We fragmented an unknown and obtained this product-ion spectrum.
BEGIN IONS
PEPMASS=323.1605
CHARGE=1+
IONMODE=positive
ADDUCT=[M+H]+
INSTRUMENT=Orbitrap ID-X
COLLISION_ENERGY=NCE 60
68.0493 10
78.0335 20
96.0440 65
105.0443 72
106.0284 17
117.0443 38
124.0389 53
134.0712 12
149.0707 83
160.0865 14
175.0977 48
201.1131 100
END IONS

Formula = C17H18N6O
Smiles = Cc1nc(NCCNC(=O)c2ccccn2)cc(-n2cccc2)n1
